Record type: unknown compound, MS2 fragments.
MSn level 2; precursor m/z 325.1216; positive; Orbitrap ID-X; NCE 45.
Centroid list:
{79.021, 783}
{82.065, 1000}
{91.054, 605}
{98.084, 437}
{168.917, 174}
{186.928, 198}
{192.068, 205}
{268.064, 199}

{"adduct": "[M+H-H2O]+", "formula": "C18H19ClN4O", "name": "Clozapine N-oxide", "smiles": "C[N+]1([O-])CCN(C2=Nc3cc(Cl)ccc3Nc3ccccc32)CC1"}
